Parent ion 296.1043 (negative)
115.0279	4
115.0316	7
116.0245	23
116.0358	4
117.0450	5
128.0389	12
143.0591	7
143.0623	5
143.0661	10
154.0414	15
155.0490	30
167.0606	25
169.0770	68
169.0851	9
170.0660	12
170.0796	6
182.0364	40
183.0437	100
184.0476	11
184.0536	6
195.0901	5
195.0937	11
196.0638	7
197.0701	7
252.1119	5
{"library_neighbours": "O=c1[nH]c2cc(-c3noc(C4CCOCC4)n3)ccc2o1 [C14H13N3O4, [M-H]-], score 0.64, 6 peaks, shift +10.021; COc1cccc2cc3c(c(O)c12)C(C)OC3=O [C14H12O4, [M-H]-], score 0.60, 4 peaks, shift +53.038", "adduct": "[M-H]-", "formula": "C16H15N3O3", "rdbe": "11", "groups": "carboxylic acid; pyridine; furan; pyrazole", "smiles": "C1CCCC1n1ncc2c(C(=O)O)cc(-c3ccco3)nc21", "instrument": "Bruker timsTOF Pro 2", "collision_energy": "60 eV", "ccs": "177.3"}
